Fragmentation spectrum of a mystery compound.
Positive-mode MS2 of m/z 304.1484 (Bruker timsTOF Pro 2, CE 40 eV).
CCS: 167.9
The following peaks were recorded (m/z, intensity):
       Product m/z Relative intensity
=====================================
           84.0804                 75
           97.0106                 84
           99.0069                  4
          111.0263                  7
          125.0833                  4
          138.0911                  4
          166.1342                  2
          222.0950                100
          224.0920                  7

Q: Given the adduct [M+H]+, what is the neutral mass? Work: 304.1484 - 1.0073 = 303.1411 Da.
Candidate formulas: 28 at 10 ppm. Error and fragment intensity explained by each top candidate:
C13H22FN3O2S -1.8 ppm, 98%
C16H21N3OS +1.9 ppm, 96%
C14H26NO2PS -3.5 ppm, 96%
C14H23FNO3P +3.8 ppm, 66%
Result: C16H21N3OS (+1.9 ppm, RDBE 8). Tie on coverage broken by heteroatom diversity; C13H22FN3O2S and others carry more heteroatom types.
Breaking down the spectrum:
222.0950 C12H16NOS+, loss of C4H6N2
138.0911 C8H12NO+, loss of C8H10N2S
125.0833 C7H11NO+, loss of C9H11N2S
111.0263 C6H7S+, loss of C10H15N3O
97.0106 C5H5S+, loss of C11H17N3O
84.0804 C5H10N+, loss of C11H12N2OS
These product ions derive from N1(C(=O)CCc2ccsc2)CCCC1Cn1cc(C)cn1, molecular formula C16H21N3OS.
